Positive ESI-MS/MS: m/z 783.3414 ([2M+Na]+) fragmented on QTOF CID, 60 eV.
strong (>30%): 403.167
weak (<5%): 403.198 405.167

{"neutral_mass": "380.1770", "formula": "C19H28N2O4S"}
